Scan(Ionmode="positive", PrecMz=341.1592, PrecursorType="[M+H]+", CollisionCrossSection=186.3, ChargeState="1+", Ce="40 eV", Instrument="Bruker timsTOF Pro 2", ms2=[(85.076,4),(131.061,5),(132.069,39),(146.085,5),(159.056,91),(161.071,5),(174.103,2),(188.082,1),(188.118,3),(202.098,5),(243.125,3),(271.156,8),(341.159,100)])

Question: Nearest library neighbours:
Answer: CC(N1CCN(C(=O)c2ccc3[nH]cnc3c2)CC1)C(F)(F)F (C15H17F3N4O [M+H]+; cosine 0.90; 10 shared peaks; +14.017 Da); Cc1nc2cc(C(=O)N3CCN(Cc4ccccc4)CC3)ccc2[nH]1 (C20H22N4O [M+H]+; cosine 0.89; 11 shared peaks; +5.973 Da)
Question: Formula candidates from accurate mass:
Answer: C13H20F4N4O2 (-0.9 ppm), C16H19F3N4O (+2.4 ppm), C15H30Cl2N2S (+3.7 ppm); 49 CHNOPSFCl formulas within 10 ppm
Question: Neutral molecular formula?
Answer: C16H19F3N4O
Question: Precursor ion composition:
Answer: C16H20F3N4O+
Question: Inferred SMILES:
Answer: CC(N1CCN(C(=O)c2ccc3c(c2)ncn3C)CC1)C(F)(F)F
